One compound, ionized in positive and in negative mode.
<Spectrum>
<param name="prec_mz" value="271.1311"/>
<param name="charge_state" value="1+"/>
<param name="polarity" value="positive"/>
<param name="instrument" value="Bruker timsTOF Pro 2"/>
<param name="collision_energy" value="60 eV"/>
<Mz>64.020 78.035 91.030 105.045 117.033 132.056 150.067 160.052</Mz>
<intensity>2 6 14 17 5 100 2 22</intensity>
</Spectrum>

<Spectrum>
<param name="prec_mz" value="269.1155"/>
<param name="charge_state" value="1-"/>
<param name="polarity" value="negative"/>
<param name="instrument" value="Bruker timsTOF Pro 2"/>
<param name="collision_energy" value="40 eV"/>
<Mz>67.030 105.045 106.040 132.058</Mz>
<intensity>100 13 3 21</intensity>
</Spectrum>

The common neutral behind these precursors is 270.1238 from 271.1311 as [M+H]+, 270.1228 from 269.1155 as [M-H]-.
1. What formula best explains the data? C13H14N6O
2. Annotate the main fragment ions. from the [M+H]+ precursor, 160.052 C8H6N3O+, 132.056 C7H6N3+, 91.030 C5H3N2+, 78.035 C5H4N+
3. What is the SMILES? Cn1cnc2cc(C(=O)NCCn3ccnc3)cnc21
